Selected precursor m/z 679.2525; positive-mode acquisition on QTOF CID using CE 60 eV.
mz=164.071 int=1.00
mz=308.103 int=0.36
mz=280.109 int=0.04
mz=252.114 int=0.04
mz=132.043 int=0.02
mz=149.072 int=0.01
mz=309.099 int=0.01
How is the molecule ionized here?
[2M+H]+
What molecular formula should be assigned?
C18H17N3O4
Which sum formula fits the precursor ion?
C36H35N6O8+
Give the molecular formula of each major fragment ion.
308.103 C17H14N3O3+; 280.109 C16H14N3O2+; 252.114 C15H14N3O+; 164.071 C9H10NO2+
Identify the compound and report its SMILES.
COC(=O)c1cccc(NCC(=O)N2CC(=O)Nc3ccccc32)c1
